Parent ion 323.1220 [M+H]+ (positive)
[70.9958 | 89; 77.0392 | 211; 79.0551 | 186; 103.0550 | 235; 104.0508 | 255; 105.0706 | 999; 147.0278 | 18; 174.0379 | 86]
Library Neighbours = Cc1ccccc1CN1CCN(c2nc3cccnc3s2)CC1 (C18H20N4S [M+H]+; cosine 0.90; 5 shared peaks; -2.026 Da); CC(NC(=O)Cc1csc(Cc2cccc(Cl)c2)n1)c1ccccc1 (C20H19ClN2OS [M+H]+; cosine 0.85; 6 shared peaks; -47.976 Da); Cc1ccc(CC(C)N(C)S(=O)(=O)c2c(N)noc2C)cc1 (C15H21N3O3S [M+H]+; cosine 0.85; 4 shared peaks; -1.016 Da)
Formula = C19H18N2OS
Diagnostic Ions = 77.0392 = phenyl
Smiles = C(=O)(NCc1csc(-c2ccccc2)n1)C(C)c1ccccc1
Name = 2-phenyl-N-[(2-phenyl-1,3-thiazol-4-yl)methyl]propanamide
Instrument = Bruker timsTOF Pro 2
Collision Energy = 60 eV
Ccs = 177.0
